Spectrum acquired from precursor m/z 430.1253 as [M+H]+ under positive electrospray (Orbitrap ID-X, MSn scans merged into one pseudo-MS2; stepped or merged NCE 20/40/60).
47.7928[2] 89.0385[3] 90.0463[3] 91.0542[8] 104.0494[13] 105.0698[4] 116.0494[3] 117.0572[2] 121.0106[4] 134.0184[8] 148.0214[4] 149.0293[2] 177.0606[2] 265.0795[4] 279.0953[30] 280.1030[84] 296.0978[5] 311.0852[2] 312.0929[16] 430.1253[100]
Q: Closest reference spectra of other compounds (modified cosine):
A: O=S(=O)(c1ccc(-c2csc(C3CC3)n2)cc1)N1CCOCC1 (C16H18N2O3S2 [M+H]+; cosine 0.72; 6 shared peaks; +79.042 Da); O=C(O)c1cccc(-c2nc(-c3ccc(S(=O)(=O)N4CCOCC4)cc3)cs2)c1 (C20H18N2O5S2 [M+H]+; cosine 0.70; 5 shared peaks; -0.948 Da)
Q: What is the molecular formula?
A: C21H23N3O3S2
Q: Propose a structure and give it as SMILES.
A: Cc1ccc(Nc2nc(-c3ccc(S(=O)(=O)N4CCOCC4)cc3)cs2)cc1C
